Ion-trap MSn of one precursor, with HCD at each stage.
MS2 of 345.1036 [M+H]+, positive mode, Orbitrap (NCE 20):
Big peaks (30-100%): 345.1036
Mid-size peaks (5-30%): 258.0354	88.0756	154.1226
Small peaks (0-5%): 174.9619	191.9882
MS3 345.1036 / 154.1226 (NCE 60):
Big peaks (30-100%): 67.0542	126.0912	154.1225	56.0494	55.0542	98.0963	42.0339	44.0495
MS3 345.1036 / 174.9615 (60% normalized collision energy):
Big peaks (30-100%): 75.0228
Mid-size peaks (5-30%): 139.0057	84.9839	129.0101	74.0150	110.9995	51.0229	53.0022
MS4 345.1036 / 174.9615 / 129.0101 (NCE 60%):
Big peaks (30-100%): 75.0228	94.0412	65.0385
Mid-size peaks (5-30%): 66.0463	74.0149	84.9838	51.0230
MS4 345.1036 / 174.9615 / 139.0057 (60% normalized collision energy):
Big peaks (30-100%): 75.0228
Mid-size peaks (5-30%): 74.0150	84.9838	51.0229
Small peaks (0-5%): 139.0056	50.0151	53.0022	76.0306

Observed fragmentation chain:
C15H22ClN2O3S+, minus C6H6ClNO2S gives C9H16NO+
C15H22ClN2O3S+, minus C9H18N2O gives C6H4ClO2S+
Which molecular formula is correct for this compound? C15H21ClN2O3S
Identify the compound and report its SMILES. O=S(=O)(NCC1(N2CCOCC2)CCC1)c1ccccc1Cl
